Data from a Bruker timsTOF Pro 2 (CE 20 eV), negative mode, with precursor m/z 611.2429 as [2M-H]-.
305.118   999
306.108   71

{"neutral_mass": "306.1249", "formula": "C12H22N2O5S", "precursor_ion": "C24H43N4O10S2-", "fragments": "305.118 C12H21N2O5S-"}
